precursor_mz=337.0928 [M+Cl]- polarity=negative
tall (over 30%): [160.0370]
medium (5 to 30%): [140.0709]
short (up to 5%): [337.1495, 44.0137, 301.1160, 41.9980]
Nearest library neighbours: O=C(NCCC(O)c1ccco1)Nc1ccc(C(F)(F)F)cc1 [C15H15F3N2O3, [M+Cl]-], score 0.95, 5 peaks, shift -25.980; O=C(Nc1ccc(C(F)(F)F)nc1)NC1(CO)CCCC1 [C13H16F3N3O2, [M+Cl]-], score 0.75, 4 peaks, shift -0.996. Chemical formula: C14H17F3N2O2. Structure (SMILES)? O=C(NCCC(O)C1CC1)Nc1cccc(C(F)(F)F)c1. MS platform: Orbitrap ID-X. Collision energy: NCE 30.
